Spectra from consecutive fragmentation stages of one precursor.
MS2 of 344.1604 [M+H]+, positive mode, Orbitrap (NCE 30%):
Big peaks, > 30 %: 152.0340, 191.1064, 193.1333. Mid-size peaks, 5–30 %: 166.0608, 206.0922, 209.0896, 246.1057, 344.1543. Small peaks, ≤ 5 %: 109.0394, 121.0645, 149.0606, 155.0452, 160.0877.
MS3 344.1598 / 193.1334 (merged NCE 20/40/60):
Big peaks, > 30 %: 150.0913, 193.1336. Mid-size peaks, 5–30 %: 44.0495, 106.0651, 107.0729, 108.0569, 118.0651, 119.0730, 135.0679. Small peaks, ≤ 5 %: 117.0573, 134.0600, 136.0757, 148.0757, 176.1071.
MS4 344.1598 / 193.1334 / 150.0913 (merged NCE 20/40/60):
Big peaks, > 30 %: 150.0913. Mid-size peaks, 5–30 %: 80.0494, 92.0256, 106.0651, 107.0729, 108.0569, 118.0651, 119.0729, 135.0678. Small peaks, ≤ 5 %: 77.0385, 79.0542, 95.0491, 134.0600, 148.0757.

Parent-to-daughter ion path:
C18H22N3O4+, minus C7H5NO3 gives C11H17N2O+, minus C2H5N gives C9H12NO+
Predicted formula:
C18H21N3O4
Putative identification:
4-methoxy-5-[4-(3-methoxyphenyl)piperazine-1-carbonyl]-1,2-dihydropyridin-2-one
Annotation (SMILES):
c1c(OC)c(C(=O)N2CCN(c3cccc(OC)c3)CC2)c[nH]c1=O
